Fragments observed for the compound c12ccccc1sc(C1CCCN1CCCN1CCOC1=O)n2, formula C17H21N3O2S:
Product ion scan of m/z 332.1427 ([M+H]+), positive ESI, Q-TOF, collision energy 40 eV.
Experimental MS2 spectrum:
mz	Intensity	label
84.0814	4	C5H10N+
100.0399	20	C4H6NO2+
128.0714	100	C6H10NO2+
197.1294	35	C10H17N2O2+
